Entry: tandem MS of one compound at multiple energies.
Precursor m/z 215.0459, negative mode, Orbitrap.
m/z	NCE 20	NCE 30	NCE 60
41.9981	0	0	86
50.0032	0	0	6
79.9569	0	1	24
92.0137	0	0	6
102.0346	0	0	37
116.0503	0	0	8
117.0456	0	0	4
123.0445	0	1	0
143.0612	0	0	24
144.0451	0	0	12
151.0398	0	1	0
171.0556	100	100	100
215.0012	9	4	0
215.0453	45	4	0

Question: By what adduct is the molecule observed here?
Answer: [M-H]-
Question: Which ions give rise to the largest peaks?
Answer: 171.0556 C10H7N2O-, 143.0612 C9H7N2-, 41.9981 CNO-
Question: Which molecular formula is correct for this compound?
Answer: C11H8N2O3
Question: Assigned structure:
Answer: O=C(O)c1ccc(-c2ccccn2)[nH]c1=O
